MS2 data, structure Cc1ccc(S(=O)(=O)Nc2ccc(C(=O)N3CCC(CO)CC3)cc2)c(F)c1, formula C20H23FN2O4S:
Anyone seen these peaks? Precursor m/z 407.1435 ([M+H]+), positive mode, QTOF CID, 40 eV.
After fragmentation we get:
- Big peaks (> 30 %): 292.046 [C14H11FNO3S+]
- Mid-size peaks (5–30 %): 119.037 173.008 [C7H6FO2S+]
- Small peaks (≤ 5 %): 120.045 [C7H6NO+] 234.137
